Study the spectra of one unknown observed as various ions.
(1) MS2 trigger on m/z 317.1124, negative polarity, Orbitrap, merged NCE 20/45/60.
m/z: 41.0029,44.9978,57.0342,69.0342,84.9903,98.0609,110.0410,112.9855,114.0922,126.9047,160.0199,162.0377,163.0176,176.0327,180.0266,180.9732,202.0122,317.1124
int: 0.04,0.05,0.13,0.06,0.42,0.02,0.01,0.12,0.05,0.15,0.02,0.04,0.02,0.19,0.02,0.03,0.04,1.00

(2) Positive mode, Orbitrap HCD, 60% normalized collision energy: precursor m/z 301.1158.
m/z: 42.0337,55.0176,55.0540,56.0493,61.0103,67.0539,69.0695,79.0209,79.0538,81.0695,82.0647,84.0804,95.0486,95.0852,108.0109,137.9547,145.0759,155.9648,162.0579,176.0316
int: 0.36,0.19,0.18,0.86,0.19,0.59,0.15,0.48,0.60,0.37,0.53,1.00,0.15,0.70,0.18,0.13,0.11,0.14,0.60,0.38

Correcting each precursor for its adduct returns 318.1197 from 317.1124 as [M-H]-; 318.1191 from 301.1158 as [M+H-H2O]+.
- Molecular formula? C14H17F3N2O3
- Annotate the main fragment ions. from the [M+H-H2O]+ precursor, 84.0804 C5H10N+; 82.0647 C5H8N+; 79.0538 C6H7+; 67.0539 C5H7+; 56.0493 C3H6N+
- Proposed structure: CC1(O)CCN(C(=O)Nc2ccc(OC(F)(F)F)cc2)CC1
